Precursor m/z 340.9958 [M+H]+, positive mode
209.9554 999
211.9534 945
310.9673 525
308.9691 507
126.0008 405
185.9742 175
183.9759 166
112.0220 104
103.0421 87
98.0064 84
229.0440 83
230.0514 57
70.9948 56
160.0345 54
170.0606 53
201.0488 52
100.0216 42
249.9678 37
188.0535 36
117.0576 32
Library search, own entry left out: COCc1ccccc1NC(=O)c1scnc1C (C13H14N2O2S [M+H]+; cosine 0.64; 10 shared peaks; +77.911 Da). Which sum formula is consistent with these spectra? C13H13BrN2O2S. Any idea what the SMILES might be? COCc1c(Br)cccc1NC(=O)c1scnc1C. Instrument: Bruker timsTOF Pro 2. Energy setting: 40 eV. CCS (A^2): 168.7.
